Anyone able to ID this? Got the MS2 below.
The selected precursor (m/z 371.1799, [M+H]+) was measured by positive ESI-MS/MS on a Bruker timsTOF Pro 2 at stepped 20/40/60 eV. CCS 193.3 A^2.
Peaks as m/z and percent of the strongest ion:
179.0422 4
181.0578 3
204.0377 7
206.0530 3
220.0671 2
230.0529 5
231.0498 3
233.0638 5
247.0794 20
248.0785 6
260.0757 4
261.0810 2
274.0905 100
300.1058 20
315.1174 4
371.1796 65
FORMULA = C19H20F2N6
SMILES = C=C(C)CN1CCN(c2ncnc3c2cnn3-c2ccc(F)c(F)c2)CC1
